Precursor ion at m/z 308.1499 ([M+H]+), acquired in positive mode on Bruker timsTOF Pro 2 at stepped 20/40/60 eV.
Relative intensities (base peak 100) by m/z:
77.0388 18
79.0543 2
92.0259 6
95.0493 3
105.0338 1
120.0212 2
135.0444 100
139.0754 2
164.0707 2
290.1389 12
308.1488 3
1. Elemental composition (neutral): C16H21NO5
2. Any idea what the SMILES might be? C1(C(CNC(=O)c2ccccc2OC)C(=O)O)CCOCC1
